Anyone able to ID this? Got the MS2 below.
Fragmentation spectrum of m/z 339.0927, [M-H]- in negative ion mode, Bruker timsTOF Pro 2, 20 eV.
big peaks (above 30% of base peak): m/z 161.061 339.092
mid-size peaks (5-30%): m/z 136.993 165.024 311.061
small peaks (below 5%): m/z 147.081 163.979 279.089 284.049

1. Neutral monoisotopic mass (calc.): 340.0994
2. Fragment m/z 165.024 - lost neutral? C11H10O2
3. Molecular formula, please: C17H16N4O2S
4. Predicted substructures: amide, nitrile, thioether, benzene ring, imidazole
5. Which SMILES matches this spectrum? Cc1cc2c(cc1C)C(C(=O)Nc1nc3n(c1C#N)CCS3)CO2
